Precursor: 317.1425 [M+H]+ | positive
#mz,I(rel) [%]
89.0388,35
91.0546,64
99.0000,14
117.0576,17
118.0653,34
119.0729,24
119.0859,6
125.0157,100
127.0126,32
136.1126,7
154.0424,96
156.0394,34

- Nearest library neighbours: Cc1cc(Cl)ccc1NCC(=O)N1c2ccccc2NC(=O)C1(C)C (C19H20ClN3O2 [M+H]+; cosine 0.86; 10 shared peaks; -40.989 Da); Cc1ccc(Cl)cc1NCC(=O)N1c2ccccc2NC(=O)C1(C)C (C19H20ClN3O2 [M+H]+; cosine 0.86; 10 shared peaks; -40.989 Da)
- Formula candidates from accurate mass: C18H21ClN2O (+3.1 ppm), C8H21FN6O4S (+7.3 ppm), C8H16F4N8O (-9.8 ppm); 43 CHNOPSFCl formulas within 10 ppm
- What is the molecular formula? C18H21ClN2O
- Precursor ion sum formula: C18H22ClN2O+
- Annotated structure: CCc1cccc(C)c1NC(=O)CNc1cccc(Cl)c1C
- What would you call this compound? 2-[(3-chloro-2-methylphenyl)amino]-N-(2-ethyl-6-methylphenyl)acetamide
- Instrument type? Bruker timsTOF Pro 2
- CE: 60 eV
- Collision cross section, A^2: 176.9
